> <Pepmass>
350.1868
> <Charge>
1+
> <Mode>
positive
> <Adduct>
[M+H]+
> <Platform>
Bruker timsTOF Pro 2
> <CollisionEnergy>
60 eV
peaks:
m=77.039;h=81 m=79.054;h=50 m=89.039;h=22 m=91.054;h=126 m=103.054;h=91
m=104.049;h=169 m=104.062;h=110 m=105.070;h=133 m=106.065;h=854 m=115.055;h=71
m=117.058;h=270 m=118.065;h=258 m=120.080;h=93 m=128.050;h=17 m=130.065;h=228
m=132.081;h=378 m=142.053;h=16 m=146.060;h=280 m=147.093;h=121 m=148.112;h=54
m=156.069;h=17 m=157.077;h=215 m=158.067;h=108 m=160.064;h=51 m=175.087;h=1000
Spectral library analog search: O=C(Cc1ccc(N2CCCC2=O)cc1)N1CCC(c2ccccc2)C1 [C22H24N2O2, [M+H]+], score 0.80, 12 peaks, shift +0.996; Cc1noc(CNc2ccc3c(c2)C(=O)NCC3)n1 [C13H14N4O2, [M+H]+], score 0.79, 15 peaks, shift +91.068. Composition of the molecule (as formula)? C21H23N3O2. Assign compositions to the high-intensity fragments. 175.087 C10H11N2O+, 146.060 C9H8NO+, 132.081 C9H10N+, 117.058 C8H7N+, 106.065 C7H8N+. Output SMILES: CC1CCc2ccccc2N1C(=O)CNc1ccc2c(c1)C(=O)NCC2.
